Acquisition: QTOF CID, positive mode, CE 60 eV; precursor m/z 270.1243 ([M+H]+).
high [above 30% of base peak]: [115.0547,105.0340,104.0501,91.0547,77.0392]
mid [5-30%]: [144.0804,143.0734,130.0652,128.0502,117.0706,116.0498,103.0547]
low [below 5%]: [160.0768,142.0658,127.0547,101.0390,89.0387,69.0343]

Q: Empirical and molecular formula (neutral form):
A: C15H15N3O2
Q: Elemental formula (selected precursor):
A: C15H16N3O2+
Q: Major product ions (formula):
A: 144.0804 C10H10N+, 143.0734 C10H9N+, 77.0392 C6H5+
Q: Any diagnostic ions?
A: 77.0392 = phenyl
Q: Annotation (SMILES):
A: C(Cc1coc(-c2ccccc2)n1)NC(=O)NCC#C
